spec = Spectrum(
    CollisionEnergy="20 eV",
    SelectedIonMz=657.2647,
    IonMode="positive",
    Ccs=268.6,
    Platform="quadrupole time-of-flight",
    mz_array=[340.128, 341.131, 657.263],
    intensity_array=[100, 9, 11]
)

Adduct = [2M+Na]+
Formula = C16H19N3O4
